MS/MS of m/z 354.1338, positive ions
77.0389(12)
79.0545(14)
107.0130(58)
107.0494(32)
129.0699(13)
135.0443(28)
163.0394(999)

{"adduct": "[M+H]+", "neutral_mass": "353.1263", "candidate_formulas": "C20H19NO5 (+0.6 ppm), C13H19N7O3S (-1.4 ppm), C9H22ClF2N5O5 (-3.5 ppm), C15H19F4NO4 (+4.3 ppm); 77 CHNOPSFCl formulas within 10 ppm", "formula": "C20H19NO5", "fragments": "163.0394 C9H7O3+; 107.0494 C7H7O+; 107.0130 C6H3O2+", "smiles": "O=C(O)C1CN(C(=O)c2cccc3c2OCCO3)CC1c1ccccc1", "instrument": "Bruker timsTOF Pro 2", "collision_energy": "40 eV", "ccs": "181.8"}
